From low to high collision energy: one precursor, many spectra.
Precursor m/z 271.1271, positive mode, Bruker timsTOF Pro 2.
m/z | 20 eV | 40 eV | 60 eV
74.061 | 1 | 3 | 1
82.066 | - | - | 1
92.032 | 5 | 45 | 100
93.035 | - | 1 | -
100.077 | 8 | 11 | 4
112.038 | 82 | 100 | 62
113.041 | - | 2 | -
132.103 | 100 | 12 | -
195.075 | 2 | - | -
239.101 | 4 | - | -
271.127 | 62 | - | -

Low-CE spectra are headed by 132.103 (C6H14NO2+); high-CE spectra are headed by 92.032 (C3H4F2N+).
1. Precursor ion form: [M+H]+
2. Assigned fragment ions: 132.103 C6H14NO2+, 112.038 C3H5F3N+, 100.077 C5H10NO+, 92.032 C3H4F2N+
3. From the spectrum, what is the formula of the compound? C10H17F3N2O3
4. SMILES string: COCC1CN(C(=O)CNCC(F)(F)F)CCO1
